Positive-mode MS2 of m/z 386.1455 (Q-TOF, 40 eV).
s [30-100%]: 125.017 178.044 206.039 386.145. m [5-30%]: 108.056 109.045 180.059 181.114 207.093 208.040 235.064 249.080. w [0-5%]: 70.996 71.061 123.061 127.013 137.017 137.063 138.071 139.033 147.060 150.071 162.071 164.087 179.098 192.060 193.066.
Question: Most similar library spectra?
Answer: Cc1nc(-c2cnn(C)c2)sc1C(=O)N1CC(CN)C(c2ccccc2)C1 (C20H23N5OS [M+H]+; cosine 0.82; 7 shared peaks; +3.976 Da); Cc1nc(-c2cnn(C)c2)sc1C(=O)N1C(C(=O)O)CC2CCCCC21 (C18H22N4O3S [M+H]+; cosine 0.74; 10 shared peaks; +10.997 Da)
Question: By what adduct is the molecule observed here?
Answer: [M+H]+
Question: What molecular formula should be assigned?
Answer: C19H20FN5OS
Question: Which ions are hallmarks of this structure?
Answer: 109.045 = fluorobenzyl
Question: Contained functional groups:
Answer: amide; secondary amine; benzene ring; piperazine; pyrazole; thiazole; aryl fluoride
Question: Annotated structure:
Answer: Cc1nc(-c2cnn(C)c2)sc1C(=O)N1CCNCC1c1cccc(F)c1
